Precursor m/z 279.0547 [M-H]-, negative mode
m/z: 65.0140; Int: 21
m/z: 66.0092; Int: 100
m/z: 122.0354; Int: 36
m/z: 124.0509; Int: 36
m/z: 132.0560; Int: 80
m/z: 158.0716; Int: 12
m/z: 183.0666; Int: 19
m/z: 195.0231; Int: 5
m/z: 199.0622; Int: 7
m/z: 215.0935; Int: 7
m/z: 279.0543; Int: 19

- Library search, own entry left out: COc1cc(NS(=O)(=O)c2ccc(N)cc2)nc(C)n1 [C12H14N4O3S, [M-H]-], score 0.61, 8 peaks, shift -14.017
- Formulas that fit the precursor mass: C12H5FN8 (-0.5 ppm), C11H15ClF2N2S (+2.6 ppm), C11H12N4O3S (-3.7 ppm), C10H17Cl2F3O (+4.0 ppm); 23 CHNOPSFCl formulas within 5 ppm
- Suggest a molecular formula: C11H12N4O3S
- Chemical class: Benzenoids > Benzene and substituted derivatives > Benzenesulfonamides
- Structure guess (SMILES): COc1cc(NS(=O)(=O)c2ccc(N)cc2)ncn1
- Substance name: sulfamonomethoxine
- Which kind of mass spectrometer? Orbitrap ID-X
- Which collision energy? NCE 45%
